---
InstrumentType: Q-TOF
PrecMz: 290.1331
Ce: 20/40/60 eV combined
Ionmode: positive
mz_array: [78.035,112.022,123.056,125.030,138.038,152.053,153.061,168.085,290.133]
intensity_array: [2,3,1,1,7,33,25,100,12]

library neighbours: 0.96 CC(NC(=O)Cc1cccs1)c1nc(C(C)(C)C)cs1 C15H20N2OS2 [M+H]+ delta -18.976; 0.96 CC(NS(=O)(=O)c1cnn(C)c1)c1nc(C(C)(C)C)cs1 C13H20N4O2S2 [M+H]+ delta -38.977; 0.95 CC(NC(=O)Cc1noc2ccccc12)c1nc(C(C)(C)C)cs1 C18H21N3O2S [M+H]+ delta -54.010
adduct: [M+H]+
formula: C15H19N3OS
fragments: 168.085 C9H14NS+; 153.061 C8H11NS+; 152.053 C8H10NS+
groups: amide; pyridine; thiazole
smiles: O=C(NC(C)c1nc(C(C)(C)C)cs1)c1ccccn1
name: N-[1-(4-tert-butyl-1,3-thiazol-2-yl)ethyl]pyridine-2-carboxamide
